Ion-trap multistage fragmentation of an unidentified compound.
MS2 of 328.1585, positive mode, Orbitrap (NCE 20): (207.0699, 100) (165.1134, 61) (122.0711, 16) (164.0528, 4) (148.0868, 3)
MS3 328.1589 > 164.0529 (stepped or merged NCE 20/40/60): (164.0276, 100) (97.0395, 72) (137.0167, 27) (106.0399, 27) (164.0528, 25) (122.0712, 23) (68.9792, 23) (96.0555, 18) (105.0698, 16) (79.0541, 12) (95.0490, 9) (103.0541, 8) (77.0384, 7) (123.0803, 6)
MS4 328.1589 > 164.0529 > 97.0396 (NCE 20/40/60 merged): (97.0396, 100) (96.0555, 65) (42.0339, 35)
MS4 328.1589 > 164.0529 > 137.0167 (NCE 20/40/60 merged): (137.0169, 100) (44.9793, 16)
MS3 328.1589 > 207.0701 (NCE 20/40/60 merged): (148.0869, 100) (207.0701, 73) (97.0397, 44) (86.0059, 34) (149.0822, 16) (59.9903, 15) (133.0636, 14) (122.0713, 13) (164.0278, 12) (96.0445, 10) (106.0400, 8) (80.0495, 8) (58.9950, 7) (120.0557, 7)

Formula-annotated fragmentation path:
C17H22N5S+ -(C8H12N4)-> C9H10NS+
C17H22N5S+ -(C8H11N)-> C9H11N4S+
ADDUCT: [M+H]+
FORMULA: C17H21N5S
SMILES: Cc1cc(C)cc(NC(=S)N2CCN(c3ncccn3)CC2)c1
